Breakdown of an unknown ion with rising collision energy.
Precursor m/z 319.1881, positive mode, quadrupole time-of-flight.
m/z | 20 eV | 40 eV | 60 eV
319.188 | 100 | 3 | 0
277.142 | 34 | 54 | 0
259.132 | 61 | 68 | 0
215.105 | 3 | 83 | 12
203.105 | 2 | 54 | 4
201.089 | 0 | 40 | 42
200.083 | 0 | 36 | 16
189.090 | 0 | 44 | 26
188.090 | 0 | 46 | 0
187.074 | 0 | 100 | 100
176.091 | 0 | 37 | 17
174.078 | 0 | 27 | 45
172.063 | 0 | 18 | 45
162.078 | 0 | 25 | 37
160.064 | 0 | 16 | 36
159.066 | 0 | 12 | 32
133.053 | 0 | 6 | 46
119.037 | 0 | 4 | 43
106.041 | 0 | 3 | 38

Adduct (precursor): [M+H]+. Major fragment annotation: 277.142 C12H17N6O2+, 259.132 C12H15N6O+, 215.105 C10H11N6+, 203.105 C9H11N6+, 201.089 C9H9N6+, 176.091 C8H10N5+, 174.078 C8H8N5+, 172.063 C8H6N5+. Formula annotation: C15H22N6O2. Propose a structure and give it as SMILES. CC(C)OCC1CN(c2ncnc(-n3cccn3)c2N)CCO1.
